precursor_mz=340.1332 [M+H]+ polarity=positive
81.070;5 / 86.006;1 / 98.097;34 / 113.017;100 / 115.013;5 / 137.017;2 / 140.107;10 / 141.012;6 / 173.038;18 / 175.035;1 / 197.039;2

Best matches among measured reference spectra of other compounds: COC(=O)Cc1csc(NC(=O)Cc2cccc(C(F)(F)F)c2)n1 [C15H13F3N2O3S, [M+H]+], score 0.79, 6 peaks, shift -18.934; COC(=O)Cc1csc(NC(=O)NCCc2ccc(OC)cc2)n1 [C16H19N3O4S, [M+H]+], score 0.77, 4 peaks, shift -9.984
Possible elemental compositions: C7H21Cl2F2N9 (-1.7 ppm), C15H21N3O4S (+1.9 ppm), C16H17N7S (-2.0 ppm); 59 CHNOPSFCl formulas within 10 ppm
Top-ranked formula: C15H21N3O4S
Assigned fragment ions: 140.107 C8H14NO+; 113.017 C4H5N2S+; 98.097 C6H12N+
Which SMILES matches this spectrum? COC(=O)Cc1csc(NC(=O)C(NC(C)=O)C2CCCC2)n1
Which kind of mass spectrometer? Bruker timsTOF Pro 2
Energy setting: 40 eV
CCS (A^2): 182.6
